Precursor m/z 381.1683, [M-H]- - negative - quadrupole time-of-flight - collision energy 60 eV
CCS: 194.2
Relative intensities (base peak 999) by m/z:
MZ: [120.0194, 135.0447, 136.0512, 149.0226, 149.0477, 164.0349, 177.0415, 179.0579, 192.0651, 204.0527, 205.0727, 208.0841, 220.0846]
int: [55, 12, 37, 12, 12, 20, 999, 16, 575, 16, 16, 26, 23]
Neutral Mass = 382.1753
Precursor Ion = C19H21N6O3-
Fragments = 177.0415 C7H5N4O2-
Formula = C19H22N6O3
Rdbe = 12
Groups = lactam, tertiary amine, benzene ring, imidazole, pyrimidine
Smiles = Cn1c(=O)c2nc(CN3CCNC(=O)CC3c3ccccc3)[nH]c2n(C)c1=O
